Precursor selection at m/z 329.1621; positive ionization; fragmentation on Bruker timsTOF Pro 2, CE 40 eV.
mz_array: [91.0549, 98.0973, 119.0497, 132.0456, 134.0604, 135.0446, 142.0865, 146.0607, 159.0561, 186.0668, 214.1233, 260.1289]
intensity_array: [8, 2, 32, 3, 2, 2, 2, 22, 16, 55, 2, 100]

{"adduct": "[M+H]+", "formula": "C17H20N4O3", "fragments": "260.1289 C15H18NO3+; 186.0668 C10H8N3O+; 146.0607 C9H8NO+; 119.0497 C8H7O+; 91.0549 C7H7+", "smiles": "CC1(C(=O)O)CCCN(C(=O)c2ccccc2Cn2cncn2)C1", "name": "3-methyl-1-{2-[(1H-1,2,4-triazol-1-yl)methyl]benzoyl}piperidine-3-carboxylic acid"}
